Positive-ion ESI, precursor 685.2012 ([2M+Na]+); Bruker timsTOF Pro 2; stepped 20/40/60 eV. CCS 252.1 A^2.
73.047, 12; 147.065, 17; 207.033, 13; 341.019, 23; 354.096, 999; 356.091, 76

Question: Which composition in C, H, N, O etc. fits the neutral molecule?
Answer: C15H19F2NO3S
Question: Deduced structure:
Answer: CCCS(=O)(=O)CC(=O)NC(c1cc(F)ccc1F)C1CC1
